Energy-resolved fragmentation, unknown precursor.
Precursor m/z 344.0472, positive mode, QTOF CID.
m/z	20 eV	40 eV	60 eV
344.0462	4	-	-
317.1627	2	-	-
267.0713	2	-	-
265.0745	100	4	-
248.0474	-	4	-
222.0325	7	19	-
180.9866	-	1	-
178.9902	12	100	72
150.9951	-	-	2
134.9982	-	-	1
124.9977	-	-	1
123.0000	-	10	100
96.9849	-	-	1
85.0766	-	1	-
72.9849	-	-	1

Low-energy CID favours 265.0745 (C13H14ClN2O2+), whereas high-energy CID favours 123.0000 (C7H4Cl+).
ADDUCT: [M+H]+
FRAGMENTS: 265.0745 C13H14ClN2O2+; 178.9902 C9H4ClO2+; 123.0000 C7H4Cl+
FORMULA: C13H14ClN3O4S
SMILES: NS(=O)(=O)N1CCN(C(=O)c2cc3cc(Cl)ccc3o2)CC1
